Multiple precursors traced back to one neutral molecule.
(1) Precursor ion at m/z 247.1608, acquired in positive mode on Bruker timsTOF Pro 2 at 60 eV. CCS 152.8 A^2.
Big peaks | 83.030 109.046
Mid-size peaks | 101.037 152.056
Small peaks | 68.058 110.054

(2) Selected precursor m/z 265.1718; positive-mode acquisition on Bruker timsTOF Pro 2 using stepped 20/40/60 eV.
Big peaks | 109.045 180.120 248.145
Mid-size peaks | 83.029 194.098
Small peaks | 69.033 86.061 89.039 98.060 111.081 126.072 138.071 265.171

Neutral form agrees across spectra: 264.1641 from 247.1608 as [M+H-H2O]+, 264.1645 from 265.1718 as [M+H]+.
Best-fit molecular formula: C15H21FN2O
Label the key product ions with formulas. from the [M+H-H2O]+ precursor, 110.054 C7H7F+, 109.046 C7H6F+
Inferred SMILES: NCCCC(=O)N(Cc1ccccc1F)C1CCC1
So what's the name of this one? 4-amino-N-cyclobutyl-N-[(2-fluorophenyl)methyl]butanamide
